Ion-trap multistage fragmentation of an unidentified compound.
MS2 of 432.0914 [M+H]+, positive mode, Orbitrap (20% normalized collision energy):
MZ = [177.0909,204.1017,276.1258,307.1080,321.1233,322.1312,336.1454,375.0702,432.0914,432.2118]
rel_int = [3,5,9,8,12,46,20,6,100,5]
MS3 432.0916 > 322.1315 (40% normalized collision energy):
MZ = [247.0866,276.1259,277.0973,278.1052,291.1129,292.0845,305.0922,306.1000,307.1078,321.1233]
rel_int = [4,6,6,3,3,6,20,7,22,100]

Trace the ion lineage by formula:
C20H23BrN3O3+ -(CH5BrN)-> C19H18N2O3+
formula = C20H22BrN3O3
smiles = CNC(=O)N1N=C(c2ccc(Br)cc2)c2cc(OC)c(OC)cc2CC1C
name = (R)-1-(4-Bromophenyl)-7,8-dimethoxy-N,4-dimethyl-4,5-dihydro-3H-benzo[d][1,2]diazepine-3-carboxamide
